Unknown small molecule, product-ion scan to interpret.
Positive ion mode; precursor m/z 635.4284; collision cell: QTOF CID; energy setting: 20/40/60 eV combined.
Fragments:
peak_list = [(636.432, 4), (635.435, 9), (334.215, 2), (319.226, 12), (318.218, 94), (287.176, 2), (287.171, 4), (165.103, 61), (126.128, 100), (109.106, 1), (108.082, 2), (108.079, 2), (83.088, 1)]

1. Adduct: [2M+H]+
2. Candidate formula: C18H27N3O2
3. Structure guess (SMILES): CNC(=O)c1ccc(C)c(NC(=O)C(N)CC2CCCCC2)c1
